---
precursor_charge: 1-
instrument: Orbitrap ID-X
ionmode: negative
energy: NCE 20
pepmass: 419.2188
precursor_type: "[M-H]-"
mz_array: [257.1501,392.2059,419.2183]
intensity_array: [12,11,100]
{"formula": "C23H28N6O2", "precursor_ion": "C23H27N6O2-", "fragments": "392.2059 C22H26N5O2-; 257.1501 C13H17N6-", "smiles": "C1CN(c2cncnc2-n2cc(NC(=O)CCc3ccc(OC)cc3)cn2)CCC1C", "name": "3-(4-METHOXYPHENYL)-N-{1-[5-(4-METHYLPIPERIDIN-1-YL)PYRIMIDIN-4-YL]-1H-PYRAZOL-4-YL}PROPANAMIDE"}
